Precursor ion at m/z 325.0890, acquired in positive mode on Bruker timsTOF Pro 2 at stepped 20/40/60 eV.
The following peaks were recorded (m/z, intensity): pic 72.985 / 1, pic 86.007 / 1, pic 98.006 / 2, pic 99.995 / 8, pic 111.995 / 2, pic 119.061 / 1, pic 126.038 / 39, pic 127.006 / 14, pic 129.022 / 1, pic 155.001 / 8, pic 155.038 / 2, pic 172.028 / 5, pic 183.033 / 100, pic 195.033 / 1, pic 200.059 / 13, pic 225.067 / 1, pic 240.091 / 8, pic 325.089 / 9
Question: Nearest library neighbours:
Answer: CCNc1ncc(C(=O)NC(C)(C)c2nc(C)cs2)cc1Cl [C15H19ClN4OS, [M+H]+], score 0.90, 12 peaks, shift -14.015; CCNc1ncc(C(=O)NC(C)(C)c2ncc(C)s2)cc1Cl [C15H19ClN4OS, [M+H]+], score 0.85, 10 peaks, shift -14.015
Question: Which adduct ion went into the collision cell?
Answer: [M+H]+
Question: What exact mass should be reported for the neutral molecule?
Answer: 324.0812
Question: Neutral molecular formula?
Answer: C14H17ClN4OS
Question: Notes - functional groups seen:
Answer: amide, pyridine, thiazole, aryl chloride
Question: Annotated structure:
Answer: CCNc1ncc(C(=O)NC(C)(C)c2nccs2)cc1Cl
